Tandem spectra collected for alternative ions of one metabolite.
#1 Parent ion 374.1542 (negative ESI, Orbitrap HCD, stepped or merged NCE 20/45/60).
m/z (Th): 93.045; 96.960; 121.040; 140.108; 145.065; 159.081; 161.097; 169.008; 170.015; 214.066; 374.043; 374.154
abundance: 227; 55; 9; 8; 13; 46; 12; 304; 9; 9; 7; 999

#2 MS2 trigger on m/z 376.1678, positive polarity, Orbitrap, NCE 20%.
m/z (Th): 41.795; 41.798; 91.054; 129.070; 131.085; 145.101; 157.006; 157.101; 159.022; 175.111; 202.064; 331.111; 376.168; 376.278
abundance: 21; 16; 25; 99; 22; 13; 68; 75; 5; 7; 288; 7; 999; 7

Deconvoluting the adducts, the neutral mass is 375.1615 from 374.1542 as [M-H]-, 375.1605 from 376.1678 as [M+H]+.
Top-ranked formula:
C19H25N3O3S
Peak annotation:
from the [M+H]+ precursor, 202.064 C7H12N3O2S+, 157.101 C12H13+, 157.006 C5H5N2O2S+, 129.070 C10H9+
Output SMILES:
CN(C)S(=O)(=O)c1ccc(NCC2(c3ccccc3)CCOCC2)nc1
Can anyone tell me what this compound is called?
N,N-dimethyl-6-{[(4-phenyloxan-4-yl)methyl]amino}pyridine-3-sulfonamide
